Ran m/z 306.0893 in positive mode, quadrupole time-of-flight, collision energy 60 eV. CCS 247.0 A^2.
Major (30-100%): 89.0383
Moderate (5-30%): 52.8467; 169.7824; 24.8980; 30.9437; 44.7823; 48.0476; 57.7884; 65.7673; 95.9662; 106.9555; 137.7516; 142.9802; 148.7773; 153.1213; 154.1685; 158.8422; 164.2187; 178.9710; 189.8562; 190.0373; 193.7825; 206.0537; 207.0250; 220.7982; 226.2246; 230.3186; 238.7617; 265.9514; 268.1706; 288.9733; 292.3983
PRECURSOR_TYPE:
[M+H]+
Formula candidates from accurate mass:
C16H16ClNO3 (+0.5 ppm), C9H22Cl2N3O2P (-2.1 ppm), C11H17Cl2N5O (+3.3 ppm); 57 CHNOPSFCl formulas within 10 ppm
Proposed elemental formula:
C16H16ClNO3
Fragmentation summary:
89.0383 C7H5+
State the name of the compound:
methyl 4-{[(2-chloro-6-methoxyphenyl)methyl]amino}benzoate
Deduced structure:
COC(=O)c1ccc(NCc2c(Cl)cccc2OC)cc1
